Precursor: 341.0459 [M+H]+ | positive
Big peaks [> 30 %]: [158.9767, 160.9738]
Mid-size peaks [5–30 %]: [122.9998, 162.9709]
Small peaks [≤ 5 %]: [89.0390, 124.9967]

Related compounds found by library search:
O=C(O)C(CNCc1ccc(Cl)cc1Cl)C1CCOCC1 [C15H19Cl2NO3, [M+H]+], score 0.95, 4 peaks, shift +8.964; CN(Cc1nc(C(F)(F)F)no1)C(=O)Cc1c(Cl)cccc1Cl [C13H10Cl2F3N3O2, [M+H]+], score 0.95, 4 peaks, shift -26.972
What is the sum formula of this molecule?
C15H14Cl2N2O3
Parent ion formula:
C15H15Cl2N2O3+
Product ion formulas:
158.9767 C7H5Cl2+, 122.9998 C7H4Cl+
Compound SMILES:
COCC(=O)Nc1ccc(=O)n(Cc2ccc(Cl)c(Cl)c2)c1
Instrument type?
Bruker timsTOF Pro 2
Collision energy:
40 eV
Collision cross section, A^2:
181.1
